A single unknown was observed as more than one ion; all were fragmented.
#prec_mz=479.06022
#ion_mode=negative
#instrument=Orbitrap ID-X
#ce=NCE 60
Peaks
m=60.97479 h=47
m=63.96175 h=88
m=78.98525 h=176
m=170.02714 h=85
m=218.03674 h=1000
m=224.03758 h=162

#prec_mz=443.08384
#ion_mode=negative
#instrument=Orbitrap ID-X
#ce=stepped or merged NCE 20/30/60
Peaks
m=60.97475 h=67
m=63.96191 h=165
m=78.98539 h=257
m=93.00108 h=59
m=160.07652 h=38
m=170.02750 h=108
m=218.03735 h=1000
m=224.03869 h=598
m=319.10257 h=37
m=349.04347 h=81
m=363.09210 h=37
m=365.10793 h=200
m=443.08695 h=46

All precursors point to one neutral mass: 444.0908 from 479.06022 as [M+Cl]-; 444.0911 from 443.08384 as [M-H]-.
Elemental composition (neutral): C22H21ClN2O4S. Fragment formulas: from the [M-H]- precursor, 365.10793 C21H18ClN2O2-; 224.03869 C10H10NO3S-; 218.03735 C12H9ClNO-; 78.98539 CH3O2S-; 63.96191 O2S-. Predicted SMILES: CC(C(=O)Nc1cc(Cl)ccc1Oc1ccccc1)N(c1ccccc1)S(C)(=O)=O.
